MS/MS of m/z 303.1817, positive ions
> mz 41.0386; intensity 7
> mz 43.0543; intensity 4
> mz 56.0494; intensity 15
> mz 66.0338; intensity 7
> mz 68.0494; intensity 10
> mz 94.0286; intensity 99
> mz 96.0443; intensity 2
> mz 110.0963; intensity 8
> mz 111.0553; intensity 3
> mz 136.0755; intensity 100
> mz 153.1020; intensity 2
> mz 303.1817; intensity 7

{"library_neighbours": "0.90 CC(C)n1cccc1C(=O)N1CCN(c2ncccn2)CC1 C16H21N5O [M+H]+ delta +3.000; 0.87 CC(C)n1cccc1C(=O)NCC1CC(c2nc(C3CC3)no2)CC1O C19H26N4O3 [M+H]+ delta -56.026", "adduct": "[M+H]+", "formula": "C16H22N4O2", "precursor_ion": "C16H23N4O2+", "groups": "amide", "smiles": "Cc1nc(C2(NC(=O)c3cccn3C(C)C)CCCC2)no1", "instrument": "Orbitrap ID-X, MSn scans merged into one pseudo-MS2", "collision_energy": "stepped or merged NCE 15/20/40/60"}
